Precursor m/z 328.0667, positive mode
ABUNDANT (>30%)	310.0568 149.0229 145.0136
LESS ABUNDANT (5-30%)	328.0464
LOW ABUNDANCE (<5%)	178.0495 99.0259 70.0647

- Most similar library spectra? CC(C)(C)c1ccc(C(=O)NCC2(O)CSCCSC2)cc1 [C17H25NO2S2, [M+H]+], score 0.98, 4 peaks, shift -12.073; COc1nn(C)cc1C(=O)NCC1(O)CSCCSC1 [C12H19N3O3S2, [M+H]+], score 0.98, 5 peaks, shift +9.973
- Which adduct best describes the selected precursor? [M+H]+
- Identify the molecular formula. C14H17NO4S2
- Label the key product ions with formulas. 310.0568 C14H16NO3S2+; 149.0229 C8H5O3+; 145.0136 C6H9S2+; 70.0647 C4H8N+
- In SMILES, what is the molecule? O=C(NCC1(O)CSCCSC1)c1ccc2c(c1)OCO2
- Which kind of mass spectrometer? Orbitrap ID-X
- Collision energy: NCE 20%
